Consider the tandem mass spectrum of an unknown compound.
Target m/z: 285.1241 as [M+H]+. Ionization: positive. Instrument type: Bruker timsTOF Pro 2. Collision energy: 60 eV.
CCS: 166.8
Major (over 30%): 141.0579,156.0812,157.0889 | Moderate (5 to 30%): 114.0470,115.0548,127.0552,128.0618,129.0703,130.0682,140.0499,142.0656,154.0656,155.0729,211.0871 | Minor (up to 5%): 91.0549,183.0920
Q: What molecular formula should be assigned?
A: C16H16N2O3
Q: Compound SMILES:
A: Cc1ccc2cc(C(=O)NC3(C(=O)O)CC3)c(C)nc2c1
